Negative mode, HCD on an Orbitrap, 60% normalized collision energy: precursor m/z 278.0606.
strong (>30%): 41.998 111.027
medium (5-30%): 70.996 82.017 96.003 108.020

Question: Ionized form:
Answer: [M-H]-
Question: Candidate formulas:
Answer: C12H13N3O3S (+0.4 ppm), C20H9NO (-1.9 ppm), C10H15FNO5P (+2.5 ppm), C7H16F3N3OS2 (-2.9 ppm), C12H11ClFN5 (-3.0 ppm); 21 CHNOPSFCl formulas within 5 ppm
Question: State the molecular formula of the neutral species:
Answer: C12H13N3O3S
Question: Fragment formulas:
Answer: 111.027 C6H7S-; 96.003 C5H4S-; 41.998 CNO-
Question: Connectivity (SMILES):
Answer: Cc1cc(C(=O)Nc2cnn(CC(=O)O)c2)sc1C
